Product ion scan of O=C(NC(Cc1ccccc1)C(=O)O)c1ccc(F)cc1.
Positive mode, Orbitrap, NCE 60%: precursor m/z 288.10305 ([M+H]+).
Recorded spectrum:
123.02366	1000
120.08032	132
113.03927	167
103.05377	47
